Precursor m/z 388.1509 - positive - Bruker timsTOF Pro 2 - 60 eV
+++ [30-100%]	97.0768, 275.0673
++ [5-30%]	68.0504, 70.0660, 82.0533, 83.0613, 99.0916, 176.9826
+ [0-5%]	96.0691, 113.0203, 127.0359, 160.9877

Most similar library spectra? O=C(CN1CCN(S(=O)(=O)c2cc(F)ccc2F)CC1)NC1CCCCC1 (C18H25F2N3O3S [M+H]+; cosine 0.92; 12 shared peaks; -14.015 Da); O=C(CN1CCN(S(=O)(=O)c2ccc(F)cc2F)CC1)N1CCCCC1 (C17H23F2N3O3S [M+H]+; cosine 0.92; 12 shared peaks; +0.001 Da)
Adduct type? [M+H]+
Empirical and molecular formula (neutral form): C17H23F2N3O3S
Output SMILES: O=C(CN1CCN(S(=O)(=O)c2cc(F)ccc2F)CC1)N1CCCCC1
